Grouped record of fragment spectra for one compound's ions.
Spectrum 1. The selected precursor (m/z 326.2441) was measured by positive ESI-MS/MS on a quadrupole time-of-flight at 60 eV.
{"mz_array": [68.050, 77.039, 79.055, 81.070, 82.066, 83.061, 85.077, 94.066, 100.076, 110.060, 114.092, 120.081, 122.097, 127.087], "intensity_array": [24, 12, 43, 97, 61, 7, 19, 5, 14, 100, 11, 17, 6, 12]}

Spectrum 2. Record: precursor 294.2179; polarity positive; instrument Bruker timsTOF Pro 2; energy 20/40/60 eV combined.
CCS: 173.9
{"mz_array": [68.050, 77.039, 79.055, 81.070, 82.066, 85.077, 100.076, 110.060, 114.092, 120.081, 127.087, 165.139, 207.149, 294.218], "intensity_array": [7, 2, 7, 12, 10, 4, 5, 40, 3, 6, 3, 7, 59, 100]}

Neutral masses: 325.2368 from 326.2441 as [M+H]+, 325.2368 from 294.2179 as [M+H-CH3OH]+.
Neutral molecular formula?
C17H31N3O3
Major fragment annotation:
from the [M+H-CH3OH]+ precursor, 207.149 C12H19N2O+; 110.060 C6H8NO+; 82.066 C5H8N+; 81.070 C6H9+; 79.055 C6H7+
Best-matching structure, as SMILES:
COC1CCC(NC2CC(=O)N(CCN3CCOCC3)C2)CC1
